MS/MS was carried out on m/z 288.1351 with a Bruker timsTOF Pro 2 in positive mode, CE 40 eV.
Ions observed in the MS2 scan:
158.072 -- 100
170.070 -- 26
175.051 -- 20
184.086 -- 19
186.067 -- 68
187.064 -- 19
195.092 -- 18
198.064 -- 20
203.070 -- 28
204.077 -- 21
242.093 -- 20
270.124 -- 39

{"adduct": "[M+H]+", "neutral_mass": "287.1270", "formula": "C15H17N3O3", "groups": "aniline nitrogen; benzene ring; pyrazole", "smiles": "Nc1[nH]nc(C2CCCOC2)c1-c1ccc2c(c1)OCO2"}
